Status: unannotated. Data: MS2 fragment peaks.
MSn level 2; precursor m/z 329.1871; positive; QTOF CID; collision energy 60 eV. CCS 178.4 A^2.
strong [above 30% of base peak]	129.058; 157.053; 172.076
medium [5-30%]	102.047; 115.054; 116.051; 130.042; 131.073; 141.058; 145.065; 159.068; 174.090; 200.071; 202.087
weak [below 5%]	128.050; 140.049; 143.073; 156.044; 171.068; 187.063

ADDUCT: [M+H]+
NEUTRAL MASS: 328.1787
PRECURSOR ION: C19H25N2O3+
FRAGMENTS: 172.076 C11H10NO+, 157.053 C10H7NO+, 129.058 C9H7N+
FORMULA: C19H24N2O3
GROUPS: amide, methoxy, benzene ring, pyridine
SMILES: CCN(CC1CCOC1)C(=O)c1cc2ccc(OC)cc2nc1C
